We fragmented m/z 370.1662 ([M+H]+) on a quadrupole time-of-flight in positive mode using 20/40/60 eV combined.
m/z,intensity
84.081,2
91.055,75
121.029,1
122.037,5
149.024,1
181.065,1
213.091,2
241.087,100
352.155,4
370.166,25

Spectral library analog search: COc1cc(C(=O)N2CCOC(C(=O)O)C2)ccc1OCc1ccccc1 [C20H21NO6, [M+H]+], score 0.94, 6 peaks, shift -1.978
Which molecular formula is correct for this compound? C21H23NO5
Precursor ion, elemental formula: C21H24NO5+
Fragment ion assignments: 352.155 C21H22NO4+, 241.087 C15H13O3+, 122.037 C7H6O2+, 91.055 C7H7+
Which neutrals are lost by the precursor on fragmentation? H2O (water) to 352.155
Determine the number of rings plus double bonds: 11
Elucidated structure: c1ccccc1COc1ccc(C(=O)N2CCCC(C(=O)O)C2)cc1OC
